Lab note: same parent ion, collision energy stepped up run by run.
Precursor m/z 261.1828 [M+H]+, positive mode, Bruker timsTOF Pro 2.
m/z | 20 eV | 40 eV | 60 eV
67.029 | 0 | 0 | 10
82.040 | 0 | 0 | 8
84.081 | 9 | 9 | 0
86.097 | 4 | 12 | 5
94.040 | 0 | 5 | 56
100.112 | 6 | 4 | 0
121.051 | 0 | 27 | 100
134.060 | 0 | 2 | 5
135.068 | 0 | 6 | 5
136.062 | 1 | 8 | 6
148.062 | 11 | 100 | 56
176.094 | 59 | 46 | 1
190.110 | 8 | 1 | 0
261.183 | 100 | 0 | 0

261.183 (C13H21N6+) rules the low-energy spectrum, and 121.051 (C5H5N4+) rules the high-energy one.
Main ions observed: 176.094 C8H10N5+, 148.062 C6H6N5+, 121.051 C5H5N4+, 86.097 C5H12N+
Q: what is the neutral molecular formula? C13H20N6
Suggested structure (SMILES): CCN1CCCN(c2nccn3cnnc23)C(C)C1
